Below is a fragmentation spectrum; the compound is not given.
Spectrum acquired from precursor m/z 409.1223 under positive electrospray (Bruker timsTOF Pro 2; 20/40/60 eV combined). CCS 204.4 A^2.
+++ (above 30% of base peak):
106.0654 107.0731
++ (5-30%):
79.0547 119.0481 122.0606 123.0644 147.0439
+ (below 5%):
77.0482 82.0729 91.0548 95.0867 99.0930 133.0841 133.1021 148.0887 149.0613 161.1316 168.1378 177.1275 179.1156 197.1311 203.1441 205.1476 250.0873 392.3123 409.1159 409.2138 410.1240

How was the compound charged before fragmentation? [M+H]+
PRECURSOR_FORMULA: C22H21N2O4S+
Which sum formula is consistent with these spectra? C22H20N2O4S
Putative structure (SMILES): CN(c1ccccc1)S(=O)(=O)c1cccc(NC(=O)c2ccc3c(c2)CCO3)c1
